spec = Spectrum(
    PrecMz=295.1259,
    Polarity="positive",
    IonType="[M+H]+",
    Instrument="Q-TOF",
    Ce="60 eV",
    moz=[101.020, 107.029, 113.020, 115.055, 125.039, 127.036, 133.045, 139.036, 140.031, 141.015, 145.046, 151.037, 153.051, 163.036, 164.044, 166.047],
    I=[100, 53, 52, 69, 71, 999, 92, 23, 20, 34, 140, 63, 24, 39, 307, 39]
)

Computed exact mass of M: 294.1180
Which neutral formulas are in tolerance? C10H19F5N2S (-1.0 ppm), C7H18ClF3N6O (+1.2 ppm), C6H18F3N6O2P (+1.8 ppm), C15H16F2N2O2 (+2.2 ppm); 30 CHNOPSFCl formulas within 10 ppm
Neutral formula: C15H16F2N2O2
Label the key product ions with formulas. 164.044 C10H6F2+, 145.046 C7H7F2O+, 133.045 C9H6F+, 127.036 C7H5F2+, 125.039 C7H6FO+
What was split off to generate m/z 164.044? C5H11N2O2
Canonical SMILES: Fc1ccc(C2OCCC2NC(=O)C(C)(C)C#N)cc1F
